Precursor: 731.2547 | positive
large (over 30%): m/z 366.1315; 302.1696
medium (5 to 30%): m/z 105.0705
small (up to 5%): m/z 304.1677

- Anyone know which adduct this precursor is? [2M+H]+
- Formula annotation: C17H23N3O2S2
- Sum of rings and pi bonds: 8
- Structure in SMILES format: Cc1ccccc1CS(=O)(=O)Nc1nnc(CC2CCCCC2)s1
- Which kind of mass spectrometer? Bruker timsTOF Pro 2
- Collision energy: 40 eV
- Collision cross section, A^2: 265.6
